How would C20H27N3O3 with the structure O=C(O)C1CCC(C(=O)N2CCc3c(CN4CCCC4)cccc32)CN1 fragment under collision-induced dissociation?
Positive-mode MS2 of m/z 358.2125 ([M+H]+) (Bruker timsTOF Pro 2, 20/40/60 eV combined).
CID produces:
m/z intensidade
82.065 18
98.060 15
105.070 16
117.058 9
128.071 15
130.065 6
132.081 54
134.096 7
154.050 6
160.076 15
203.155 21
358.213 100
Collision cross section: 195.4
